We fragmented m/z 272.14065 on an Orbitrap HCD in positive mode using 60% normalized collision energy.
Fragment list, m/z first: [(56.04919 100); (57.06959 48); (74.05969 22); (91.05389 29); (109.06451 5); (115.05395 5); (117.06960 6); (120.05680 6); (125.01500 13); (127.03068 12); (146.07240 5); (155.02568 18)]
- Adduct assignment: [M+H]+
- So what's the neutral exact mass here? 271.1339
- Looking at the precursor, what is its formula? C14H23ClNO2+
- Identify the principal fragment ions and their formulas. 155.02568 C8H8ClO+; 91.05389 C7H7+; 74.05969 C3H8NO+; 57.06959 C4H9+; 56.04919 C3H6N+
- Label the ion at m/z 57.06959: C4H9+
- Lost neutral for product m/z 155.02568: C6H15NO
- Motif-indicating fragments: 125.01500 = chlorobenzyl, 57.06959 = butyl cation
- Formula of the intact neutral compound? C14H22ClNO2
- Number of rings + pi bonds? 4
- Compound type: Benzenoids > Phenol ethers
- List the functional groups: alcohol; secondary amine; benzene ring; aryl chloride
- Structure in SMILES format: Cc1ccc(Cl)c(OCC(O)CNC(C)(C)C)c1
- Chemical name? Bupranolol
